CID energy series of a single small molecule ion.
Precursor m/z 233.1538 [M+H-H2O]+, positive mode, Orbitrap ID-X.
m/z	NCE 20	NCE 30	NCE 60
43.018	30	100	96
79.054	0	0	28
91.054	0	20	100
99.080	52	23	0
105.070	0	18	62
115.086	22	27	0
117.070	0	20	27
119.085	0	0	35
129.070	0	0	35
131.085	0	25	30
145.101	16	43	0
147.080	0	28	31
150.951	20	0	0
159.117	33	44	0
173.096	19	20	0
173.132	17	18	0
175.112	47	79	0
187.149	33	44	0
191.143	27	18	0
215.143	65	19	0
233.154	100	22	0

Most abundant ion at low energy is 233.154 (C15H21O2+); at high energy it is 91.054 (C7H7+).
fragments: 215.143 C15H19O+, 191.143 C13H19O+, 187.149 C14H19+, 175.112 C12H15O+, 173.132 C13H17+, 173.096 C12H13O+, 159.117 C12H15+, 147.080 C10H11O+
formula: C15H22O3
class: Prenol lipids / Sesquiterpenoids
np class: Terpenoids > Sesquiterpenoids > Guaiane sesquiterpenoids
smiles: CC1=CC(=O)C(=C(C)C)CC2C(C)(O)CCC12O
name: Aerugidiol
